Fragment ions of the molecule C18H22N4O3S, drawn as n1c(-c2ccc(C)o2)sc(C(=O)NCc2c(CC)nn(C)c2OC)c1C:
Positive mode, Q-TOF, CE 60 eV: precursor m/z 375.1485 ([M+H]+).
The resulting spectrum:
m/z | 67.0547 | 95.0501 | 109.0768 | 123.0560 | 125.0718 | 137.0062 | 137.0720 | 138.0796 | 141.1032 | 153.1031 | 178.0327 | 206.0278
intensity | 12 | 11 | 13 | 87 | 11 | 39 | 51 | 100 | 14 | 74 | 25 | 14
Ion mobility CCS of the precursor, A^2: 197.4
